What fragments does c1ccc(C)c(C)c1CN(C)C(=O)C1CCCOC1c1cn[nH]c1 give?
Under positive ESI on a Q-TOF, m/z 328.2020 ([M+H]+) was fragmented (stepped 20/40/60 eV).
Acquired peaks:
strong [30-100%]: m/z 119.0858 [C9H11+]
medium [5-30%]: m/z 328.2026 [C19H26N3O2+], 271.1811, 91.0546 [C7H7+]
weak [0-5%]: m/z 148.1125 [C10H14N+], 117.0701 [C9H9+], 104.0620 [C8H8+], 103.0546 [C8H7+]
